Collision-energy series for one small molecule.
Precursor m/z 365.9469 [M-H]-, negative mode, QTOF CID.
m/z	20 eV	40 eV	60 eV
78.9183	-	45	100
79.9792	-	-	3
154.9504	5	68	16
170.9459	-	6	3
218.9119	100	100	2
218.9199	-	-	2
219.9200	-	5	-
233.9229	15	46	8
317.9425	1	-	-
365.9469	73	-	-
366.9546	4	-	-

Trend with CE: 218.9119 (C6H4BrO2S-) dominant early, 78.9183 (Br-) dominant late.
{"fragments": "233.9229 C6H5BrNO2S-, 218.9119 C6H4BrO2S-, 154.9504 C6H4Br-, 78.9183 Br-", "formula": "C11H14BrNO4S2", "smiles": "O=S(=O)(NC(CCSC)C(=O)O)c1ccc(Br)cc1", "name": "2-(4-bromobenzenesulfonamido)-4-(methylsulfanyl)butanoic acid"}
